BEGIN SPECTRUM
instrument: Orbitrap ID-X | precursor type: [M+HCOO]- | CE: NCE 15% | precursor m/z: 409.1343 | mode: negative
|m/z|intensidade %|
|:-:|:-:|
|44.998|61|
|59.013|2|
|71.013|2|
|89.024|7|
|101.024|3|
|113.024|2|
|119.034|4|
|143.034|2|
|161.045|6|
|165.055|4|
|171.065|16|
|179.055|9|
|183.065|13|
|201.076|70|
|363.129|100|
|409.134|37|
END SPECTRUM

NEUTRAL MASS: 364.1369
PRECURSOR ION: C16H25O12-
FRAGMENTS: 363.129 C15H23O10-, 201.076 C9H13O5-, 44.998 CHO2-
NEUTRAL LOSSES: CH2O2 (formic acid from the adduct) to 363.129
DIAGNOSTIC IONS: 59.013 = acetate or sugar cross-ring ion
FORMULA: C15H24O10
RDBE: 4
CLASS: Organooxygen compounds
GROUPS: alcohol, glycoside, epoxide
SMILES: O1C(CO)C(O)C(O)C(O)C1OC1OCCC2C(O)C3OC3(CO)C12
NAME: Dihydrocatalpol
